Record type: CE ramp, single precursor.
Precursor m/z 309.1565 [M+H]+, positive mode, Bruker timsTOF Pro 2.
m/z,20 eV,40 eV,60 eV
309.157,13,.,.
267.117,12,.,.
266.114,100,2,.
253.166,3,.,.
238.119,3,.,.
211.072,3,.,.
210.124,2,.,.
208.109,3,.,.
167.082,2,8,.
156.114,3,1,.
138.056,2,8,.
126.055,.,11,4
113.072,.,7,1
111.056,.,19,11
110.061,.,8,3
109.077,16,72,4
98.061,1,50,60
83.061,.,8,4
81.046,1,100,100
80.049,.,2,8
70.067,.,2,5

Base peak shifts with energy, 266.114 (C12H16N3O4+) first, then 81.046 (C4H5N2+) at the top of the ramp.
fragments	266.114 C12H16N3O4+, 126.055 C6H8NO2+, 111.056 C5H7N2O+, 109.077 C6H9N2+, 98.061 C5H8NO+, 81.046 C4H5N2+
formula	C14H20N4O4
name	4-{3-[(3-ethyl-1,2,4-oxadiazol-5-yl)methoxy]azetidine-1-carbonyl}-1-methylpyrrolidin-2-one
smiles	CCc1noc(COC2CN(C(=O)C3CC(=O)N(C)C3)C2)n1
